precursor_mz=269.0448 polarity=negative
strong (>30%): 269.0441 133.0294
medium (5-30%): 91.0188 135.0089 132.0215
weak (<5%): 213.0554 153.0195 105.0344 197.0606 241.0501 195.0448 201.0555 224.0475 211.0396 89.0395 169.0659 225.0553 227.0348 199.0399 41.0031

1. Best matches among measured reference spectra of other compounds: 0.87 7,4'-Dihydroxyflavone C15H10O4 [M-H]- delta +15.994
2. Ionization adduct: [M-H]-
3. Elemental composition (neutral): C15H10O5
4. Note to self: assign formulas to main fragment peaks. 133.0294 C8H5O2-; 132.0215 C8H4O2-; 91.0188 C6H3O-
5. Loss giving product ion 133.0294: C7H4O3
6. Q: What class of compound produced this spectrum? Phenylpropanoids and polyketides > Flavonoids > Flavones
7. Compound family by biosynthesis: Shikimates and Phenylpropanoids / Flavonoids
8. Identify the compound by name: 7,3',4'-Trihydroxyflavone
9. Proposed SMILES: O=c1cc(-c2ccc(O)c(O)c2)oc2cc(O)ccc12
10. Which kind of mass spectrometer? Orbitrap ID-X
11. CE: merged NCE 20/45/60
